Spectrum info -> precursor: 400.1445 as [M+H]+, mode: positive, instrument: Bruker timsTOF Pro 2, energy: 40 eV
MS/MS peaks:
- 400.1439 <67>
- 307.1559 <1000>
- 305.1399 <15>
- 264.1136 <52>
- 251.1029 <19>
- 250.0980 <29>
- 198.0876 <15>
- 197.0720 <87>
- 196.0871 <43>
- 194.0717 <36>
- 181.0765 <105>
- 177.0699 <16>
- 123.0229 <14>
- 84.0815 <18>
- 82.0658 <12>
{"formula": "C19H21N5O3S", "smiles": "CNS(=O)(=O)N1CCC(c2nc(-c3ccc(-c4ccccc4)nc3)no2)CC1", "name": "N-methyl-4-[3-(6-phenylpyridin-3-yl)-1,2,4-oxadiazol-5-yl]piperidine-1-sulfonamide"}
